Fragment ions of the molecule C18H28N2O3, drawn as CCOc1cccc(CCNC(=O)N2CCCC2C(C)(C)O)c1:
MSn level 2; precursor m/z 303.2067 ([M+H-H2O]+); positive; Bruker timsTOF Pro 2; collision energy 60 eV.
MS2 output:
- [112.112, 1000] = C7H14N+
- [96.081, 971] = C6H10N+
- [97.089, 743] = C6H11N+
- [84.081, 652] = C5H10N+
- [77.039, 221] = C6H5+
- [82.065, 135] = C5H8N+
- [93.070, 132] = C7H9+
- [110.097, 120] = C7H12N+
- [95.086, 112] = C7H11+
- [91.055, 105] = C7H7+
- [121.065, 104] = C8H9O+
- [103.055, 63] = C8H7+
- [67.054, 59] = C5H7+
- [138.092, 41] = C8H12NO+
- [68.050, 39] = C4H6N+
- [70.066, 35] = C4H8N+
Ion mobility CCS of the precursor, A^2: 169.5
